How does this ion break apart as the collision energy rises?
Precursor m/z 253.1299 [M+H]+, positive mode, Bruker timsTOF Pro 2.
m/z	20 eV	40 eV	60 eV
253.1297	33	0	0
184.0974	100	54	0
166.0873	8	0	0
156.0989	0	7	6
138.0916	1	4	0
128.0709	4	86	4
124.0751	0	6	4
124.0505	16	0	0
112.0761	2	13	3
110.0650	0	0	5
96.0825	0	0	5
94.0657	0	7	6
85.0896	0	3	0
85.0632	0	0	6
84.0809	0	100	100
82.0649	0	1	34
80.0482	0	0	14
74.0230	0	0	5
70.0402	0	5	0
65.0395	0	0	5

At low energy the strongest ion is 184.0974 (C9H14NO3+), but at high energy 84.0809 (C5H10N+) outgrows it.
1. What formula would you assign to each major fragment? 184.0974 C9H14NO3+, 128.0709 C6H10NO2+, 124.0505 C5H6N3O+, 112.0761 C6H10NO+, 84.0809 C5H10N+, 82.0649 C5H8N+
2. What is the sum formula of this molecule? C11H16N4O3
3. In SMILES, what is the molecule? c1ncnn1CCC(=O)N1CCCC(C(=O)O)C1
